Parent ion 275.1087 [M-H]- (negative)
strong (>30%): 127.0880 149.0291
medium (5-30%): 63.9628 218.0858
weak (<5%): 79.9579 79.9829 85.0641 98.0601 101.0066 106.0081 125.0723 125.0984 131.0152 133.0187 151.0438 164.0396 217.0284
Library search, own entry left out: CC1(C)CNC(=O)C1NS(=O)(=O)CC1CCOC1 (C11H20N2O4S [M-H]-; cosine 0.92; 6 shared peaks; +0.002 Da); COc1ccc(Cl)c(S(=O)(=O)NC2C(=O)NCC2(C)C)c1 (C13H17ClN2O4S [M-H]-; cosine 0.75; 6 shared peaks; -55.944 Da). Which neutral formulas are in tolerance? C6H15F3N6O3 (+0.7 ppm), C9H17FN6OS (-3.2 ppm), C11H20N2O4S (+5.8 ppm); 26 CHNOPSFCl formulas within 10 ppm. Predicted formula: C11H20N2O4S. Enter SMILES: CC1(C)CNC(=O)C1NS(=O)(=O)CC1CCCO1. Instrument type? Bruker timsTOF Pro 2. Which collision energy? 40 eV. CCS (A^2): 162.5.
